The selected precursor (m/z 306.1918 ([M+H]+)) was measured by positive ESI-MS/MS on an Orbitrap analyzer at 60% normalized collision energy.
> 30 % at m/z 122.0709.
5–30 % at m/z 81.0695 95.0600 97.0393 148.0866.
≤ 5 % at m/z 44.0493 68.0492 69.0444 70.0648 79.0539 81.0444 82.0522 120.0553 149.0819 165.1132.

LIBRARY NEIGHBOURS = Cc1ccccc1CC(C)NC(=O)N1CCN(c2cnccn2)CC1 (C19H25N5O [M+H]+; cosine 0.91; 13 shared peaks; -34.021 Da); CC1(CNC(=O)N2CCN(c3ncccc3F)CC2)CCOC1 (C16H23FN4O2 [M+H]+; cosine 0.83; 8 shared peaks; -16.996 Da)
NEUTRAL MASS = 305.1852
CANDIDATE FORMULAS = C15H31NOS2 (-0.6 ppm), C10H24ClN9 (+0.7 ppm), C10H23F4N5O (+2.1 ppm), C15H23N5O2 (-2.1 ppm), C14H27NO6 (+2.2 ppm)
FORMULA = C15H23N5O2
FRAGMENTS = 122.0709 C6H8N3+, 95.0600 C5H7N2+, 81.0695 C6H9+
SMILES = c1nccnc1N1CCN(C(=O)NC2CCC(O)CC2)CC1
